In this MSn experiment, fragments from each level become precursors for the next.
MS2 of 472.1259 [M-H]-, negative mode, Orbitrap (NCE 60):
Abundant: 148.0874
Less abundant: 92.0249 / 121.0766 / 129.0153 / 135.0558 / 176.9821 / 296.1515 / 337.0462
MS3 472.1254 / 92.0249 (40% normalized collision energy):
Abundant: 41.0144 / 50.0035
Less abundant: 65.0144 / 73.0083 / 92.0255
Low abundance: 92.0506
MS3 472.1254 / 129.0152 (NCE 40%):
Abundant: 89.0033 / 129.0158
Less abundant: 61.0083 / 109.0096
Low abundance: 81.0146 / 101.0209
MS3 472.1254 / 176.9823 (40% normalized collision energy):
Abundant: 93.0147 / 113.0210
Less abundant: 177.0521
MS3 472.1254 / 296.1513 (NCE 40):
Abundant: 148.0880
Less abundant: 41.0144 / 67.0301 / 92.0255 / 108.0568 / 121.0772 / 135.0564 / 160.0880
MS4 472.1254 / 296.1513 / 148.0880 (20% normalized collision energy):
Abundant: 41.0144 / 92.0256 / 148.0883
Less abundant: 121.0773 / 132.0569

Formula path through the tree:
C22H20F2N5O3S-, minus C18H18F2N2O3S gives C4H2N3-
C22H20F2N5O3S-, minus C16H17N5O gives C6H3F2O2S-
C22H20F2N5O3S-, minus C6H2F2O2S gives C16H18N5O-, minus C8H8N2O gives C8H10N3-
Molecular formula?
C22H21F2N5O3S
Top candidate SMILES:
Nc1nccc(C2CCCN(C(=O)c3cccc(NS(=O)(=O)c4ccc(F)c(F)c4)c3)C2)n1
